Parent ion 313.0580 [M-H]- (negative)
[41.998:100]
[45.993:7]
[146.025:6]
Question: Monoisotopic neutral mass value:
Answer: 314.0651
Question: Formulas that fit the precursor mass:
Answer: C13H16FN2O2PS (-0.4 ppm), C14H10N4O5 (+0.5 ppm), C8H16Cl2N6O3 (-2.6 ppm); 37 CHNOPSFCl formulas within 5 ppm
Question: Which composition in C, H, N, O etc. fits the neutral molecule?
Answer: C14H10N4O5
Question: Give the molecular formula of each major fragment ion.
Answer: 45.993 NO2-, 41.998 CNO-
Question: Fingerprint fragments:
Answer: 41.998 = cyanate
Question: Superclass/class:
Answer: Azolidines / Imidazolidines
Question: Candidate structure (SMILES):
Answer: O=C1CN(N=Cc2ccc(-c3ccc([N+](=O)[O-])cc3)o2)C(=O)N1
Question: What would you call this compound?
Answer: dantrolene
Question: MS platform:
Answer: Orbitrap ID-X
Question: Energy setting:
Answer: NCE 60%
